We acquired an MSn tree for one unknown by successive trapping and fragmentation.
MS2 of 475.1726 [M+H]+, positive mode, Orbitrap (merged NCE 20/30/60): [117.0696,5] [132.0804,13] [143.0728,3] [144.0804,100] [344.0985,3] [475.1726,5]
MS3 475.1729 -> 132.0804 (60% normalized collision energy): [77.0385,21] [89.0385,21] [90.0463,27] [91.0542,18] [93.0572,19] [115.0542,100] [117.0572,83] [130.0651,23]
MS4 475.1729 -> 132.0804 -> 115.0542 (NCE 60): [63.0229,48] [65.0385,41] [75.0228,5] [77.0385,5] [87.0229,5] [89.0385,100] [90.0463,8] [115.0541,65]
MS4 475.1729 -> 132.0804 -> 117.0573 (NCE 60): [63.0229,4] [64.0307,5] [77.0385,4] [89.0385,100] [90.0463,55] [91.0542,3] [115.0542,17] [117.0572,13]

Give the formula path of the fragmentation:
C24H31N2O4S2+ -(C15H21NO4S2)-> C9H10N+ -(H3N)-> C9H7+
C24H31N2O4S2+ -(C15H21NO4S2)-> C9H10N+ -(CH3)-> C8H7N+
Formula: C24H30N2O4S2. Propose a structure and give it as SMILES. CC(C)(C)c1ccc(S(=O)(=O)C2CS(=O)(=O)CC2NCCc2c[nH]c3ccccc23)cc1.
